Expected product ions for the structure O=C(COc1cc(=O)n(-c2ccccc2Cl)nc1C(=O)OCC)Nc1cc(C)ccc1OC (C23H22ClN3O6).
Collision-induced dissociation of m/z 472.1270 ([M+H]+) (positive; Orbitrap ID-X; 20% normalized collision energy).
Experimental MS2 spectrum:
>30%: m/z 426.0853 [C21H17ClN3O5+] / 178.0864 [C10H12NO2+]
5-30%: m/z 472.1268 [C23H23ClN3O6+] / 398.0906 [C20H17ClN3O4+] / 382.0952 [C20H17ClN3O3+] / 309.0640 [C14H14ClN2O4+] / 295.0485 [C13H12ClN2O4+] / 279.0174 [C12H8ClN2O4+]
<5%: m/z 414.1223 [C21H21ClN3O4+] / 200.0705 / 150.0914 [C9H12NO+] / 148.0758 [C9H10NO+]
